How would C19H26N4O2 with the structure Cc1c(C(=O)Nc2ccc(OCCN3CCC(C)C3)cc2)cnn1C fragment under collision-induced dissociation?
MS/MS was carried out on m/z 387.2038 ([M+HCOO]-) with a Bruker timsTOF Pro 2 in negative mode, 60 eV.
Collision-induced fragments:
strong (>30%): 134.025 185.072 228.078
medium (5-30%): 106.030 213.057 214.062
weak (<5%): 93.035 107.040 108.021 118.029 158.061 171.057
CCS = 211.1
